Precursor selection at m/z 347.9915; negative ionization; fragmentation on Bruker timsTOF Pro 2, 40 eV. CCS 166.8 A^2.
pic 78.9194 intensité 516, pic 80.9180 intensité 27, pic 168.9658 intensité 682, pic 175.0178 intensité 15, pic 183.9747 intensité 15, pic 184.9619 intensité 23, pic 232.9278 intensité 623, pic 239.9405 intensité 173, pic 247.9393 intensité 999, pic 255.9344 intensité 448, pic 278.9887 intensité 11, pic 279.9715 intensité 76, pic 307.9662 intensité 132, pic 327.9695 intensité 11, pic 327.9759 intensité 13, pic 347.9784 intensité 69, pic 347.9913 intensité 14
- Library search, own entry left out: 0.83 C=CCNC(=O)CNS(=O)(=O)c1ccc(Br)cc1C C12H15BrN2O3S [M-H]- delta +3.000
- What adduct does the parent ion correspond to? [M-H]-
- Suggest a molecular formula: C12H16BrNO4S
- Write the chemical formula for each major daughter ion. 232.9278 C7H6BrO2S-; 168.9658 C7H6Br-; 78.9194 Br-
- Which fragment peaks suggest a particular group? 78.9194 = bromide
- Putative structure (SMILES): Cc1cc(Br)ccc1S(=O)(=O)NC(C(=O)O)C(C)C
